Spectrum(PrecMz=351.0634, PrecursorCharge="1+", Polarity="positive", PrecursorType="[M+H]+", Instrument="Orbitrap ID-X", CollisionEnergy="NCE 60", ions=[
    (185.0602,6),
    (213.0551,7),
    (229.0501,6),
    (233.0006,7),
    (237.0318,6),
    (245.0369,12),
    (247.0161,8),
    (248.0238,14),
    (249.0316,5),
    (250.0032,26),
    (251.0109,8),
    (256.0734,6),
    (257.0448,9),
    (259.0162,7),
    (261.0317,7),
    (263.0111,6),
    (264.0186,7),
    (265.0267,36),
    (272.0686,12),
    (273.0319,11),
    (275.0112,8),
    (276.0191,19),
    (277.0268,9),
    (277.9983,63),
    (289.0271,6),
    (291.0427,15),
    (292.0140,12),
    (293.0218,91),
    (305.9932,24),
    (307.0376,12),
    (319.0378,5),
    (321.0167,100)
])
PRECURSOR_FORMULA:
C17H16ClO6+
Which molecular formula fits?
C17H15ClO6
Inferred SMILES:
COC1=CC(=O)C=C(C)C12Oc1c(Cl)c(OC)cc(OC)c1C2=O
Substance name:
Dehydrogriseofulvin
